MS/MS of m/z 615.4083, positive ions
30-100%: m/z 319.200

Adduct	[2M+Na]+
Formula	C16H28N2O3
Fragments	319.200 C16H28N2NaO3+
Instrument	Bruker timsTOF Pro 2
Collision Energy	20 eV
Ccs	247.5
